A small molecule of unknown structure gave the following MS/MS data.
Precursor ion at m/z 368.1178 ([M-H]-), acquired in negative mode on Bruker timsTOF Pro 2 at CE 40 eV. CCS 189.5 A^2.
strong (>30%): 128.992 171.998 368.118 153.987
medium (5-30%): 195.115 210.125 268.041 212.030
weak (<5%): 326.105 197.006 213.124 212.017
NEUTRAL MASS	369.1255
PRECURSOR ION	C17H20ClFN3O3-
FRAGMENTS	326.105 C15H18ClFN3O2-, 212.030 C10H8ClFNO-, 210.125 C10H16N3O2-, 171.998 C7H4ClFNO-, 153.987 C7H2ClFN-, 128.992 C6H3ClF-
FORMULA	C17H21ClFN3O3
RDBE	8
GROUPS	amide, lactam, tertiary amine, benzene ring, morpholine, aryl fluoride, aryl chloride
NAME	3-chloro-5-fluoro-N-{1-[2-(morpholin-4-yl)ethyl]-5-oxopyrrolidin-3-yl}benzamide
SMILES	O=C(NC1CC(=O)N(CCN2CCOCC2)C1)c1cc(F)cc(Cl)c1
